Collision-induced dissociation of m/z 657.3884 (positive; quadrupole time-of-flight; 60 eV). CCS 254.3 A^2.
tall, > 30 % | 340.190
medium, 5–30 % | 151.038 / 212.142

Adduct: [2M+Na]+. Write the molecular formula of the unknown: C19H27NO3. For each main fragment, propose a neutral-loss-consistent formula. 212.142 C13H19NNa+; 151.038 C6H8NaO3+. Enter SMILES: CC(CC(=O)O)CC(=O)N1CCc2ccc(C(C)(C)C)cc2C1.
